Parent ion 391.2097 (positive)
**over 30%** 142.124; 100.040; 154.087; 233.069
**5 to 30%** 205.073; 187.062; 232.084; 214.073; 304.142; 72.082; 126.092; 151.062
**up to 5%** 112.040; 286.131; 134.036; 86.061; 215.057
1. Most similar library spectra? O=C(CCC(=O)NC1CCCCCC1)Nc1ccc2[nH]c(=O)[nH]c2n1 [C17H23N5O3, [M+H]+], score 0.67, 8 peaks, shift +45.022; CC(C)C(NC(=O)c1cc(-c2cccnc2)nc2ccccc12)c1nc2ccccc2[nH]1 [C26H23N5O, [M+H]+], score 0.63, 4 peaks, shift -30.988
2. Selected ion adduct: [M+H]+
3. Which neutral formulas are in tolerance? C15H27FN6O5 (-0.7 ppm), C17H34Cl2F2N2O (+2.0 ppm), C18H26N6O4 (+2.2 ppm), C19H31FO7 (-7.6 ppm); 76 CHNOPSFCl formulas within 10 ppm
4. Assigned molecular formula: C18H26N6O4
5. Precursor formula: C18H27N6O4+
6. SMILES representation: CC(NC(=O)CCC(=O)Nc1ccc2[nH]c(=O)[nH]c2n1)C(C)N1CCOCC1
7. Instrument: Bruker timsTOF Pro 2
8. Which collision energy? 40 eV
9. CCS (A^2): 194.3
